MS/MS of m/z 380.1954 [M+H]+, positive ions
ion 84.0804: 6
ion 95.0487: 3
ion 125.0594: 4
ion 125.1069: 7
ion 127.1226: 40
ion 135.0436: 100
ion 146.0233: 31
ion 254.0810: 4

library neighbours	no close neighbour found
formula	C22H25N3O3
diagnostic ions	135.0436 = methylenedioxybenzyl or methoxybenzoyl
rdbe	12
smiles	c1(C(=O)Nc2ccccc2C(=O)N2CCN3CCCC3C2)ccc(OC)cc1
instrument	Orbitrap ID-X
collision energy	NCE 60
